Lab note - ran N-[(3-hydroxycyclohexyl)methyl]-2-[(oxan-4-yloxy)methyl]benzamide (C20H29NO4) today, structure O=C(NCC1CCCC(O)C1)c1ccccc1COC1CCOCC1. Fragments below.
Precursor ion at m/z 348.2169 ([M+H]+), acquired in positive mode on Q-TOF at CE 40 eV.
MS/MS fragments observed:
mass: [95.086, 116.050, 119.050, 134.061, 135.045, 146.061, 228.139, 246.150]
i: [232, 62, 22, 999, 239, 204, 318, 241]
ann: ["C7H11+", "C8H6N+", "C8H7O+", "C8H8NO+", "C8H7O2+", "C9H8NO+", "C15H18NO+", "C15H20NO2+"]
CCS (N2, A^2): 188.3
